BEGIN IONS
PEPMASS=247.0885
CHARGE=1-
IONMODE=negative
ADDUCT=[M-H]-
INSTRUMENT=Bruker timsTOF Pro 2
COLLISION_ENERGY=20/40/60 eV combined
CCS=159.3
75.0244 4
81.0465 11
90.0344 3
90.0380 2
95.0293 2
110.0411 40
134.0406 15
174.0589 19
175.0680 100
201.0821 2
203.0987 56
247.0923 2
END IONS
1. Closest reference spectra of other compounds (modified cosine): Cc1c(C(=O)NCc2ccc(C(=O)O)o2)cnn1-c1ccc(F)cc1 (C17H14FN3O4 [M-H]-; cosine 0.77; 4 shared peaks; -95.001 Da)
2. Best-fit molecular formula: C13H13FN2O2
3. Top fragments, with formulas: 203.0987 C12H12FN2-, 175.0680 C10H8FN2-, 90.0344 C6H4N-, 75.0244 C6H3-
4. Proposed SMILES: CCCc1c(C(=O)O)cnn1-c1cccc(F)c1
